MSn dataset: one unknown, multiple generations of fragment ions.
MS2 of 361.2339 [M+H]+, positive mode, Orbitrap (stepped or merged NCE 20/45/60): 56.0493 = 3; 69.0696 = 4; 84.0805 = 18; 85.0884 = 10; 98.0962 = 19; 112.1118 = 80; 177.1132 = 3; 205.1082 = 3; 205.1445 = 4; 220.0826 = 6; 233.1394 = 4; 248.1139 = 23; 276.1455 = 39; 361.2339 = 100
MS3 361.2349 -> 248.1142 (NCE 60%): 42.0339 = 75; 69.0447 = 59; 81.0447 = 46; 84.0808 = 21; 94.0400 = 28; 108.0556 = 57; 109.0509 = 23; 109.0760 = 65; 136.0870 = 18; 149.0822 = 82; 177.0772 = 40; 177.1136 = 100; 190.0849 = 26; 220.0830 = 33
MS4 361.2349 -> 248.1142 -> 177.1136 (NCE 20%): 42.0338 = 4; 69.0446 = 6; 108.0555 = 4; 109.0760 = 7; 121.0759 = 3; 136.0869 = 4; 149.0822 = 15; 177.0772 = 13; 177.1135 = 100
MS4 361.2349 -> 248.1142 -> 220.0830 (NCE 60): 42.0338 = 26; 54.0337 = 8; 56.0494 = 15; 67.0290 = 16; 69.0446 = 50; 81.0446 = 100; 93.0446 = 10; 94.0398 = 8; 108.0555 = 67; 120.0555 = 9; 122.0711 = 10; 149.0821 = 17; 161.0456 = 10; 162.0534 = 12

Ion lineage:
C18H29N6O2+ -(C7H15N)-> C11H14N5O2+ -(C2H4)-> C9H10N5O2+
Deduce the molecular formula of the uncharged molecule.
C18H28N6O2
Structural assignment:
c12c(=O)[nH]c(=O)n(C)c1nc(N1CCCCC1)n2CCN1CCCCC1
